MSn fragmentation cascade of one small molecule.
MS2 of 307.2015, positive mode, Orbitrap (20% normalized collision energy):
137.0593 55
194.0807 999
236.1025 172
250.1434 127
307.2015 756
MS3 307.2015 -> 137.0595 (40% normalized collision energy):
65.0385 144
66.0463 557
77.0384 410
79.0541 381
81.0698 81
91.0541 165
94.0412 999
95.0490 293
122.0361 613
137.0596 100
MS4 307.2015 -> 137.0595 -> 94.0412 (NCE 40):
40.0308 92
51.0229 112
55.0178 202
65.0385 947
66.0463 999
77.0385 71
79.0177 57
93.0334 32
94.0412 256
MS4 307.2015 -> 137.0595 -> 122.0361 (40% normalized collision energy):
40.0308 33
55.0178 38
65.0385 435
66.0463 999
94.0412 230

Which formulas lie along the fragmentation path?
C17H27N2O3+ -(C9H18N2O)-> C8H9O2+ -(C2H3O)-> C6H6O+
C17H27N2O3+ -(C9H18N2O)-> C8H9O2+ -(CH3)-> C7H6O2+
ADDUCT: [M+H]+
FORMULA: C17H26N2O3
SMILES: COc1cccc(CNC2CC2)c1OCC(=O)NC(C)(C)C
